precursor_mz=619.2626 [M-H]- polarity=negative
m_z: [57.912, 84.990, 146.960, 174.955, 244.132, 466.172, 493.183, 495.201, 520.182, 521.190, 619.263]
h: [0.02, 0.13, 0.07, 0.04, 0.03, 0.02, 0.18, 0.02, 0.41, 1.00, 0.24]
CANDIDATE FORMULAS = C26H48F3N2O5PS2 (+0.7 ppm), C31H37F5N6S (-3.5 ppm), C33H35F3N6O3 (-3.9 ppm); 320 CHNOPSFCl formulas within 5 ppm
FORMULA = C33H35F3N6O3
FRAGMENTS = 84.990 CF3O-
RDBE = 18
CLASS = Organoheterocyclic compounds / Benzimidazoles
SMILES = CC(C)CCNC(=O)c1ccc2c(c1)nc(Nc1n[nH]c3ccc(-c4ccccc4OC(F)(F)F)cc13)n2C1CCC(O)CC1
NAME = IRAK inhibitor 4
INSTRUMENT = Orbitrap ID-X
COLLISION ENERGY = NCE 45
